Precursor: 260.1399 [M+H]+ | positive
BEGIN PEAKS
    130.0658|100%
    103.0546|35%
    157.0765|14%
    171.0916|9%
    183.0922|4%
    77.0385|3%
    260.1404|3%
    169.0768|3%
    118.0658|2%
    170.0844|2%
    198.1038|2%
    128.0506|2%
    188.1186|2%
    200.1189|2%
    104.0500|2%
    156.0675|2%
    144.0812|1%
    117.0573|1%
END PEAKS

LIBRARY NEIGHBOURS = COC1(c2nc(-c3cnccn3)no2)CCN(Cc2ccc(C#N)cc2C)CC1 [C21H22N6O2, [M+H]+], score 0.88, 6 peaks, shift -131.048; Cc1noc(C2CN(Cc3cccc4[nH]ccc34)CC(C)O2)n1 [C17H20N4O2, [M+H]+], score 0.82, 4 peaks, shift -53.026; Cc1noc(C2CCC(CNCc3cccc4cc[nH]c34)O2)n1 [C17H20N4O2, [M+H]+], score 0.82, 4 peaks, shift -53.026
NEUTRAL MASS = 259.1321
CANDIDATE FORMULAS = C7H17N9S (-0.5 ppm), C14H17N3O2 (+2.1 ppm), C13H22ClNO2 (-5.0 ppm), C9H18ClN7 (+5.4 ppm), C8H19F2N3O4 (-6.7 ppm); 12 CHNOPSFCl formulas within 10 ppm
FORMULA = C14H17N3O2
PRECURSOR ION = C14H18N3O2+
SMILES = COCC(=O)NCc1ccccc1-n1ccnc1C
INSTRUMENT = Bruker timsTOF Pro 2
COLLISION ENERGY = 40 eV
CCS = 157.2
